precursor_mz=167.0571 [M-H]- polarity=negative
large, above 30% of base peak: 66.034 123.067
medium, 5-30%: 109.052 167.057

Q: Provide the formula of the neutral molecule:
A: C6H8N4O2
Q: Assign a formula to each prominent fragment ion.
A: 123.067 C5H7N4-, 109.052 C4H5N4-
Q: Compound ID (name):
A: 2-(5-cyclopropyl-1H-1,2,3,4-tetrazol-1-yl)acetic acid
Q: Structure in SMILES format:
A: O=C(O)Cn1nnnc1C1CC1
Q: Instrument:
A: Orbitrap ID-X
Q: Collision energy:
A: NCE 15%
